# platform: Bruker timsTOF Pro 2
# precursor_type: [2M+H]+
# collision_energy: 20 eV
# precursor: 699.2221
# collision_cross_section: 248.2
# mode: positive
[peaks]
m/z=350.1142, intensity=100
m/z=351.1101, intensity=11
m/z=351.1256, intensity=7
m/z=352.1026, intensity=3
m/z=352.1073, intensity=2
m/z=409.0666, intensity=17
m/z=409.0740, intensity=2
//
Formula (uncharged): C14H18F3N3O2S. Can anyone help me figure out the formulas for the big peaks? 350.1142 C14H19F3N3O2S+.
